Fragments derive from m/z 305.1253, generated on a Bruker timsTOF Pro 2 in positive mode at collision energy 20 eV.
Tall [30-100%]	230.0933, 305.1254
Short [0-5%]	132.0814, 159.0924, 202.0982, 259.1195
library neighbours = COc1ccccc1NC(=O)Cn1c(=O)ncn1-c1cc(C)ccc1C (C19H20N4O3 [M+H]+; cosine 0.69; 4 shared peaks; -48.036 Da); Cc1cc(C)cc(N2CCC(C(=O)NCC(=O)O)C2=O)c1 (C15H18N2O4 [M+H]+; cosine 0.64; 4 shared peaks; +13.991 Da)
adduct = [M+H]+
formula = C14H16N4O4
fragments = 230.0933 C12H12N3O2+; 202.0982 C11H12N3O+
groups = carboxylic acid, amide, benzene ring
smiles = Cc1ccc(C)c(-n2cnc(=O)n2CC(=O)NCC(=O)O)c1
